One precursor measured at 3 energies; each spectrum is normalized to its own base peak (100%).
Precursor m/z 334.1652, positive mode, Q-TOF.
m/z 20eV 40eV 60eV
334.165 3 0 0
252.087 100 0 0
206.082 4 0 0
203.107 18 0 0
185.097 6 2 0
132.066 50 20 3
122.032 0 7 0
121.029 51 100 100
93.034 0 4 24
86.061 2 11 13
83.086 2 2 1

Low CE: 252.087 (C12H14NO5+) most intense. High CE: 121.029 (C7H5O2+) most intense.
Q: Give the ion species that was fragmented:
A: [M+H]+
Q: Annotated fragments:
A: 252.087 C12H14NO5+, 203.107 C13H15O2+, 132.066 C5H10NO3+, 121.029 C7H5O2+, 93.034 C6H5O+, 86.061 C4H8NO+
Q: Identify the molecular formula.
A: C18H23NO5
Q: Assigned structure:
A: O=C(O)C1CN(C(=O)c2ccccc2OC2CCCCC2)CCO1
